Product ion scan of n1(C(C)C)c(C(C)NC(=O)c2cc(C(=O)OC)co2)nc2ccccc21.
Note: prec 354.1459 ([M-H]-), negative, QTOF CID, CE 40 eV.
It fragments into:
Low abundance (≤ 5 %): 185.075 159.091 158.070 143.064 99.008
Less abundant (5–30 %): 185.059 143.059 142.041 65.003 [C4HO-]
Abundant (> 30 %): 125.024 [C6H5O3-] 117.045 [C7H5N2-]
Ion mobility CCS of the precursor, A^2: 193.0
